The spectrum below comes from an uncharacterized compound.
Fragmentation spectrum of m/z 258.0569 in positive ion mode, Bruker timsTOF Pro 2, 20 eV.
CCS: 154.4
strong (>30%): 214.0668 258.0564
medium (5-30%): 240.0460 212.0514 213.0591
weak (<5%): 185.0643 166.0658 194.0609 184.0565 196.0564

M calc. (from [M+H]+): 258.0569 - 1.0073 = 257.0496 Da
Candidate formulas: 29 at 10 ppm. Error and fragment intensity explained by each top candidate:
C6H10ClF2N5O2 +2.0 ppm, 96%
C8H16ClNO4S +3.0 ppm, 100%
C14H8FNO3 +3.1 ppm, 100%
C7H16NO5PS +3.7 ppm, 100%
Tied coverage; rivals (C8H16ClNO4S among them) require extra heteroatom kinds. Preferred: C14H8FNO3, +3.1 ppm, RDBE 11.
Assigned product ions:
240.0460 C14H7FNO2+, loss of water (H2O)
214.0668 C13H9FNO+, loss of carbon dioxide (CO2)
213.0591 C13H8FNO+, loss of CHO2
212.0514 C13H7FNO+, loss of formic acid (or H2O + CO) (CH2O2)
185.0643 C12H8FN+, loss of C2HO3
Parts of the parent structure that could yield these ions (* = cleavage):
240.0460 *C(=O)c1ccc2noc(-c3ccc(F)cc3)c2c1
214.0668 *c1ccc2noc(-c3ccc(F)cc3)c2c1
213.0591 *c1ccc2noc(-c3ccc(F)cc3)c2c1
212.0514 *c1ccc2noc(-c3ccc(F)cc3)c2c1
Everything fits O=C(O)c1ccc2noc(-c3ccc(F)cc3)c2c1, a C14H8FNO3 molecule.
